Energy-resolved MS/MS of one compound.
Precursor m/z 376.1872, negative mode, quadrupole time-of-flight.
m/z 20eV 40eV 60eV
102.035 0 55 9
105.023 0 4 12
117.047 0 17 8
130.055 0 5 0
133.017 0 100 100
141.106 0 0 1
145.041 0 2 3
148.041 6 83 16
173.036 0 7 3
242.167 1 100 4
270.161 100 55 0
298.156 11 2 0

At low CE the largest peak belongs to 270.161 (C16H20N3O-); by high CE, 133.017 (C7H3NO2-) is largest.
1. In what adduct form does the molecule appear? [M+HCOO]-
2. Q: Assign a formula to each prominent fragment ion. 298.156 C17H20N3O2-; 270.161 C16H20N3O-; 242.167 C15H20N3-; 148.041 C8H6NO2-; 133.017 C7H3NO2-; 105.023 C6H3NO-; 102.035 C7H4N-
3. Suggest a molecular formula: C18H25N3O3
4. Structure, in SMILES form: COc1cc(C#N)ccc1OCC(=O)NCCC1CCN(C)CC1
